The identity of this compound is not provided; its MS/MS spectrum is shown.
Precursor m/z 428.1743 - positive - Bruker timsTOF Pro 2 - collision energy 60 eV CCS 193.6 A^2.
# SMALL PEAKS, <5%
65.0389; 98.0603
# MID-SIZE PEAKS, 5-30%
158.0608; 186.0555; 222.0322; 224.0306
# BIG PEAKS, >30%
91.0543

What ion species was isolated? [M+H]+. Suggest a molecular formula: C23H26ClN3O3. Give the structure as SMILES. O=C(NCC1CN(Cc2ccccc2)CCO1)c1ccc(Cl)c(N2CCCC2=O)c1.
